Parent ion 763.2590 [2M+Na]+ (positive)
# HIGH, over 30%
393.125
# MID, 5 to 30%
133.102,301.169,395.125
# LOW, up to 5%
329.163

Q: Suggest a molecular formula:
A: C20H22N2O3S
Q: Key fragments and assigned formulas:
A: 133.102 C10H13+
Q: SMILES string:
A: Cc1ccc(-c2noc(CS(=O)(=O)Cc3ccc(C(C)C)cc3)n2)cc1
Q: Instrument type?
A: Bruker timsTOF Pro 2
Q: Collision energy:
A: 40 eV
Q: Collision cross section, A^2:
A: 260.6
